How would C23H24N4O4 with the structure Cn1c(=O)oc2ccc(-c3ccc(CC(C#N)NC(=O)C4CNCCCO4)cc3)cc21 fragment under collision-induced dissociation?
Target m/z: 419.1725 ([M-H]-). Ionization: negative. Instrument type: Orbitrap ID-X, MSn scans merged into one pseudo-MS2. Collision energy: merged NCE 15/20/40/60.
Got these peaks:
132.0326 58 = C7H4N2O-, 237.1027 56 = C15H13N2O-, 250.0739 32, 265.0973 227 = C16H13N2O2-, 392.1598 999 = C22H22N3O4-, 419.1703 34 = C23H23N4O4-
